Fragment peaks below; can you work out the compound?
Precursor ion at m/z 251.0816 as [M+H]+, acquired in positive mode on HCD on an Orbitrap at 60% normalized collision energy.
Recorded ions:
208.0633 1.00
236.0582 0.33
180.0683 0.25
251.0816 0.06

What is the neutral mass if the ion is [M+H]+? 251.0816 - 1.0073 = 250.0743 Da.
Note: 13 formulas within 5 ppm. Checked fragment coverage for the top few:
C6H12FN6O2P -0.1 ppm, 100%
C15H10N2O2 +0.4 ppm, 100%
C7H11F5N2O2 +1.0 ppm, 84%
Candidate C15H10N2O2 preferred (+0.4 ppm, RDBE 12); candidates such as C6H12FN6O2P achieve the same coverage only with more heteroatom kinds.
Key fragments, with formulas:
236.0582 C14H8N2O2+, loss of a methyl radical (CH3)
208.0633 C13H8N2O+, loss of C2H3O
Natural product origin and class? Alkaloids > Tryptophan alkaloids > Carboline alkaloids
Identity: 9-Methoxycanthin-6-one, C15H10N2O2, structure COc1ccc2c3ccnc4ccc(=O)n(c2c1)c43.
